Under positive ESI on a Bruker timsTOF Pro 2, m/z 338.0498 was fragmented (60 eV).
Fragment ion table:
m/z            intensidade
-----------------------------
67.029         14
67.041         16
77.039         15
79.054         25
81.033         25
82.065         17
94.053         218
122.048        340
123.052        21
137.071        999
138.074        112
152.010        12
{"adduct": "[M+H]+", "neutral_mass": "337.0426", "precursor_ion": "C14H17BrN3O2+", "fragments": "137.071 C7H9N2O+, 122.048 C6H6N2O+, 94.053 C5H6N2+", "formula": "C14H16BrN3O2", "groups": "amide; methoxy; benzene ring; pyrazole; aryl bromide", "smiles": "COc1ccc(Br)c(NC(=O)c2cc(C(C)C)[nH]n2)c1", "name": "N-(2-bromo-5-methoxyphenyl)-5-(propan-2-yl)-1H-pyrazole-3-carboxamide"}
